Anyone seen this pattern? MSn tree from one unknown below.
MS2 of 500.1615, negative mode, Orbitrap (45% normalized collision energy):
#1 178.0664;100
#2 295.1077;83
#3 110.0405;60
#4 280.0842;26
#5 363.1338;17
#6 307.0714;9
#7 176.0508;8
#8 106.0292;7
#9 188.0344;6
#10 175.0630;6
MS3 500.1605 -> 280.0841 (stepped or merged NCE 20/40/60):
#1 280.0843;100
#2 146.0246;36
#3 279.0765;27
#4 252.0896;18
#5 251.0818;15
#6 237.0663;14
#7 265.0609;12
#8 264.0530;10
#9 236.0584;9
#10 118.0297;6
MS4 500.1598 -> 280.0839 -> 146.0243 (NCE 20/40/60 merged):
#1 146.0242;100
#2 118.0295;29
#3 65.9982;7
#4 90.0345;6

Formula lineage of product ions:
C28H23FN3O5- -(C12H11FNO2)-> C16H12N2O3-
{"adduct": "[M-H]-", "formula": "C28H24FN3O5", "smiles": "COc1cc2nccc(Oc3ccc(NC(=O)C4(C(=O)Nc5ccc(F)cc5)CC4)cc3)c2cc1OC", "name": "Cabozantinib"}
